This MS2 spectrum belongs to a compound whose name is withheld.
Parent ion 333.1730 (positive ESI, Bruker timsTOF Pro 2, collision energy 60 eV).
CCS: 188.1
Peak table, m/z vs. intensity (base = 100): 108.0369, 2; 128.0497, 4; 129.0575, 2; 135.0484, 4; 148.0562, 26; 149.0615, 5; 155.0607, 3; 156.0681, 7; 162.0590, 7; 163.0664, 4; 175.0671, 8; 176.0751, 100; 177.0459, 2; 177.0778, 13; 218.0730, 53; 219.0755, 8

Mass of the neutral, [M+H]+ basis: 333.1730 - 1.0073 = 332.1657 Da
Of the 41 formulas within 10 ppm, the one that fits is C17H21FN4O2 (+2.6 ppm, RDBE 9).
So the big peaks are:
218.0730 C11H9FN3O+, loss of C6H13NO
176.0751 C10H9FN2+, loss of C7H13N2O2
175.0671 C10H8FN2+, loss of C7H14N2O2
162.0590 C9H7FN2+, loss of C8H15N2O2
156.0681 C10H8N2+, loss of C7H14FN2O2
Substructure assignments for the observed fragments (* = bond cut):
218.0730 *C(=O)NCc1ccc(-n2ccnc2)c(F)c1
176.0751 *Cc1ccc(-n2ccnc2)c(F)c1
175.0671 *Cc1ccc(-n2ccnc2)c(F)c1
162.0590 *c1ccc(-n2ccnc2)c(F)c1
Our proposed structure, COC1CCCN(C(=O)NCc2ccc(-n3ccnc3)c(F)c2)C1, matches the formula C17H21FN4O2.
